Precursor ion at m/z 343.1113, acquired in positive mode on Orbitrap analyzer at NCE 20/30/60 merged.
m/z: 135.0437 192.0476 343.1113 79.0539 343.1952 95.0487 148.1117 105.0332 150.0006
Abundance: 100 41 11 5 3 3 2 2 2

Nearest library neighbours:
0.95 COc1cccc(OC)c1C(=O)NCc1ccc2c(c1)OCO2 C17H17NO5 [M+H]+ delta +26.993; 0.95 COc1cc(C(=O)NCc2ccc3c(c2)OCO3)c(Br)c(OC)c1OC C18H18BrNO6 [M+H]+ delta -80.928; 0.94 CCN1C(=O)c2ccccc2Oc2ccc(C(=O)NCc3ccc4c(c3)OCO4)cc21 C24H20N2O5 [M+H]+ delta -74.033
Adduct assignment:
[M+H]+
Molecular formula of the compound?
C18H18N2O3S
Peak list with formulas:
192.0476 C10H10NOS+; 135.0437 C8H7O2+; 79.0539 C6H7+
Hallmark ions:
135.0437 = methylenedioxybenzyl or methoxybenzoyl
Q: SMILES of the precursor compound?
CC(C)n1cc2cc(C(=O)NCc3ccc4c(c3)OCO4)sc2c1
Identify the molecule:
N-[(2H-1,3-BENZODIOXOL-5-YL)METHYL]-5-(PROPAN-2-YL)-5H-THIENO[2,3-C]PYRROLE-2-CARBOXAMIDE
